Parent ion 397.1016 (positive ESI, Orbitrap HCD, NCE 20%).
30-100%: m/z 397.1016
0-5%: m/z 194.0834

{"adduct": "[M+H]+", "formula": "C19H11F3N6O", "smiles": "FC(F)(F)c1cc(Oc2ccc(-n3ncc4ccccc43)cc2)n2ncnc2n1"}
